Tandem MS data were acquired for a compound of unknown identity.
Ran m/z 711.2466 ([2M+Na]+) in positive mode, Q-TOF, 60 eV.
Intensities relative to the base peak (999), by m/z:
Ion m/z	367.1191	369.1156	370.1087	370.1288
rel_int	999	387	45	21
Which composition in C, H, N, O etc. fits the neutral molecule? C19H21ClN2O2. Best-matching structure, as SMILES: C(=O)(Nc1ccc(C)c(C(=O)N(C)C(C)C)c1)c1ccccc1Cl.
